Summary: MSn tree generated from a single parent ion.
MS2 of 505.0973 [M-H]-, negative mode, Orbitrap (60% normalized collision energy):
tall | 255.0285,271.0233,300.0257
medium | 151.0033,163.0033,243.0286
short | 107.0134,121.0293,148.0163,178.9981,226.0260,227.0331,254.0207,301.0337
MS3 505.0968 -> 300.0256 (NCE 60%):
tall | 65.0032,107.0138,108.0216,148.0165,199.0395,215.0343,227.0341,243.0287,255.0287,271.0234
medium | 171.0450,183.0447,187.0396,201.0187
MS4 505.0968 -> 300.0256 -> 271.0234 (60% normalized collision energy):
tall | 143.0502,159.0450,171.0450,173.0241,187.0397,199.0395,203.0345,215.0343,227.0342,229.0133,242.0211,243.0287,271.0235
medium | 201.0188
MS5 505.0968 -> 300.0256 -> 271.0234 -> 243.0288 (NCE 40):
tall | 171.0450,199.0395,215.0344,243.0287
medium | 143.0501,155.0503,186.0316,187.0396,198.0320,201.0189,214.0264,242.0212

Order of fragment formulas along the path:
C23H21O13- -(C8H13O6)-> C15H8O7- -(CHO)-> C14H7O6- -(CO)-> C13H7O5-
{"formula": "C23H22O13", "np_class": "Shikimates and Phenylpropanoids > Flavonoids > Flavonols", "smiles": "CC(=O)OCC1OC(Oc2c(-c3ccc(O)c(O)c3)oc3cc(O)cc(O)c3c2=O)C(O)C(O)C1O", "reported_from": "Morus alba, Consolida oliveriana, Morus indica, Morus bombycis and others"}
